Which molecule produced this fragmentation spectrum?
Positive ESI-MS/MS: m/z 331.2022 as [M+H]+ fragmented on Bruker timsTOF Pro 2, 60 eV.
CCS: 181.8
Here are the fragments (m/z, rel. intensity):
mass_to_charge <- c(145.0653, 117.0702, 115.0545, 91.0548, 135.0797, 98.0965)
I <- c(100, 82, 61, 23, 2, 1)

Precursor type [M+H]+; M(neutral) = 331.2022 - 1.0073 = 330.1949 Da.
Q: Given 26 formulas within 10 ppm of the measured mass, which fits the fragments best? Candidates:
C10H28FN6O3P +1.4 ppm, 47%
C19H26N2O3 +1.8 ppm, 99%
C17H23FN6 -5.8 ppm, 63%
C15H22N8O +9.9 ppm, 100%
Explained-intensity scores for C19H26N2O3 and C15H22N8O are indistinguishable; the molecular formula is C19H26N2O3 (+1.8 ppm, RDBE 8).
Fragments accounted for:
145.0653 C10H9O+, loss of C9H18N2O2
117.0702 C9H9+, loss of C10H18N2O3
115.0545 C9H7+, loss of C10H20N2O3
91.0548 C7H7+, loss of C12H20N2O3; benzyl/tropylium
Matched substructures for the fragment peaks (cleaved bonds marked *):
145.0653 *C(=O)c1ccc2c(c1)CCC2
117.0702 *c1ccc2c(c1)CCC2
115.0545 *c1ccc2c(c1)CCC2
It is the C19H26N2O3 compound drawn as O=C(O)CN(C)C1CCCN(C(=O)c2ccc3c(c2)CCC3)CC1.
